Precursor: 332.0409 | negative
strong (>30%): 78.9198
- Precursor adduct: [M-H]-
- How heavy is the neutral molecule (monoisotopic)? 333.0477
- Best-fit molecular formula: C15H16BrN3O
- Elucidated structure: Cn1cc(NC(=O)C2(c3ccc(Br)cc3)CCC2)cn1
- Instrument: Bruker timsTOF Pro 2
- CE: 60 eV
- Collision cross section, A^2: 175.7
